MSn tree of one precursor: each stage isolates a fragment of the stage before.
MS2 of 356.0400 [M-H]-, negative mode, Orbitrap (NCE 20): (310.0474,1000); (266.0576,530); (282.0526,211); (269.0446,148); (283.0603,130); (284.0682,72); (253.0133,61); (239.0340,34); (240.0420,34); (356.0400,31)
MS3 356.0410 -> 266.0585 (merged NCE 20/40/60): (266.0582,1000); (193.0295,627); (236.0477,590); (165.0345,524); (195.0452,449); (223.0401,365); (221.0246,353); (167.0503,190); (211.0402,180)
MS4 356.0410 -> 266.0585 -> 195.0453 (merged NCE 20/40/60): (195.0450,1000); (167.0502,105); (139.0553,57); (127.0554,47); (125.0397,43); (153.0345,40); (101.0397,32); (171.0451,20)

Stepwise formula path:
C17H10NO8- -(CNO4)-> C16H10O4-
Chemical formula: C17H11NO8
Compound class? Benzenoids / Phenanthrenes and derivatives
Any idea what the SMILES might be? COc1cc(O)cc2c1cc([N+](=O)[O-])c1c(C(=O)O)cc3c(c12)OCO3
Can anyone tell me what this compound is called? Aristolochic acid d
